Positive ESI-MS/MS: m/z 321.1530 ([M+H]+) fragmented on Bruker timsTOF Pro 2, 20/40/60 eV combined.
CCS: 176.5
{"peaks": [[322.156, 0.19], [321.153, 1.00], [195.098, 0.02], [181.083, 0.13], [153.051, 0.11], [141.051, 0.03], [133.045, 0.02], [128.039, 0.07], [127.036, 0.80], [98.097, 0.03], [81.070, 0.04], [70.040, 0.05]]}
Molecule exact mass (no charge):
320.1449
Ion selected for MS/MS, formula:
C16H19F2N4O+
Which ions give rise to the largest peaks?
181.083 C11H11F2+; 153.051 C9H7F2+; 127.036 C7H5F2+
Suggest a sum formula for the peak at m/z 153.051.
C9H7F2+
Fragment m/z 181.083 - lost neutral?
C5H8N4O
Formula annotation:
C16H18F2N4O
What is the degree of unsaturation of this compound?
9
Substructures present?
amide, benzene ring, aryl fluoride
Putative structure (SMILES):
O=C(Cn1cncn1)NCC1(c2c(F)cccc2F)CCCC1
